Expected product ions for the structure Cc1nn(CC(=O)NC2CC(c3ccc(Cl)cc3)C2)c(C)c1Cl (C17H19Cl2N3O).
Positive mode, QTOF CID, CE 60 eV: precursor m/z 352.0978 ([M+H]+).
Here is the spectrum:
{"m_z": [77.039, 80.050, 81.058, 89.039, 99.000, 102.011, 102.047, 115.055, 116.027, 125.016, 127.055, 128.063, 129.070, 130.078, 137.016, 143.038], "rel": [4, 5, 4, 5, 3, 7, 3, 55, 6, 73, 22, 50, 100, 66, 3, 34]}
Collision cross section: 194.2
